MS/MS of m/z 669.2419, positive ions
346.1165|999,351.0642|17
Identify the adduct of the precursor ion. [2M+Na]+
Deduce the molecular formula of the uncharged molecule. C18H17N3O3
MS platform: Bruker timsTOF Pro 2
Energy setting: 20 eV
CCS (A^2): 251.8
